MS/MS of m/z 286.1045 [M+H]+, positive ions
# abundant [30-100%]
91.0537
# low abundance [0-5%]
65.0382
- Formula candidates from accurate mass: C12H11N7O2 (-0.7 ppm), C12H19N3OS2 (+0.9 ppm), C14H14F3NO2 (-1.5 ppm), C10H20ClNO6 (-2.4 ppm), C9H17F2N3O3S (+4.8 ppm); 18 CHNOPSFCl formulas within 5 ppm
- Give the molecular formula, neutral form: C14H14F3NO2
- Which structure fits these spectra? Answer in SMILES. O=C(O)C12CN(Cc3ccccc3)CC1(C(F)(F)F)C2
- Which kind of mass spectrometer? Orbitrap ID-X
- Collision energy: NCE 60
